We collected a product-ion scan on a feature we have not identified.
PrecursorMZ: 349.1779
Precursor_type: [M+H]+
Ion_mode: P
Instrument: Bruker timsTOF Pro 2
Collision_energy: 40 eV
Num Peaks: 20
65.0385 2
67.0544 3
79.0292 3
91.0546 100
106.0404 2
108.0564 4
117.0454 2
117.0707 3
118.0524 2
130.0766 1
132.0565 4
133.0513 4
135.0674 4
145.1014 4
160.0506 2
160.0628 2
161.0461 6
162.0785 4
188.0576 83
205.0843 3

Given [M+H]+, one obtains M = 349.1779 - 1.0073 = 348.1706 Da.
Accurate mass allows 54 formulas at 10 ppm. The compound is C19H20N6O (+2.2 ppm, 13 rings plus double bonds).
So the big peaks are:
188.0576 C8H6N5O+, loss of C11H15N
162.0785 C7H8N5+, loss of C12H13NO
145.1014 C11H13+, loss of C8H8N6O
91.0546 C7H7+, loss of C12H14N6O; benzyl/tropylium
67.0544 C5H7+, loss of C14H14N6O
Everything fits 1-[cyclobutyl(phenyl)methyl]-3-[1-(pyrimidin-2-yl)-1H-pyrazol-4-yl]urea, C19H20N6O, SMILES O=C(Nc1cnn(-c2ncccn2)c1)NC(c1ccccc1)C1CCC1.
